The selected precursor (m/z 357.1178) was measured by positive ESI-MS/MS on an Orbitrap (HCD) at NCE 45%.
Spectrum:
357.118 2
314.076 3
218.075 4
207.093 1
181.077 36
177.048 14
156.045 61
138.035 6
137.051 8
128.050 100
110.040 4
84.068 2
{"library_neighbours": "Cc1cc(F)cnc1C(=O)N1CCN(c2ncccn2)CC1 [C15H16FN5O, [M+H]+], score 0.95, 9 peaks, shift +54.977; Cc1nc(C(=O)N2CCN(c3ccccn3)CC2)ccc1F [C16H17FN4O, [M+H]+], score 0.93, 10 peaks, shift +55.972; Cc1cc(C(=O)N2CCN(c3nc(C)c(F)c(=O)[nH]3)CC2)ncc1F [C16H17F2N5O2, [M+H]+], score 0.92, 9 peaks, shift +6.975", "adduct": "[M+H]+", "candidate_formulas": "C18H17FN4OS (-0.5 ppm), C12H17ClN8O3 (-1.9 ppm), C20H21ClN2S (-2.5 ppm), C15H23F3O2S2 (+3.8 ppm), C13H20N6O2S2 (+4.5 ppm); 53 CHNOPSFCl formulas within 5 ppm", "formula": "C18H17FN4OS", "fragments": "181.077 C9H10FN2O+; 177.048 C9H9N2S+; 156.045 C10H6NO+; 138.035 C7H5FNO+; 137.051 C7H6FN2+", "rdbe": "12", "groups": "amide, benzene ring, pyridine, piperazine, aryl fluoride", "smiles": "Cc1cc(F)cnc1C(=O)N1CCN(c2nsc3ccccc23)CC1"}
